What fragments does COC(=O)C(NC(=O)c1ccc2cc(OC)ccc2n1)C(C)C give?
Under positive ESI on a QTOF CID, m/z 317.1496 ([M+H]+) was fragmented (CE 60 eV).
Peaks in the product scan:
158.0607 (100)[C10H8NO+]  143.0370 (22)[C9H5NO+]  130.0657 (3)[C9H8N+]  128.0501 (5)[C9H6N+]  115.0421 (14)[C8H5N+]  104.0497 (2)  103.0545 (11)  101.0391 (4)  89.0388 (4)  77.0386 (5)[C6H5+]
CCS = 178.9
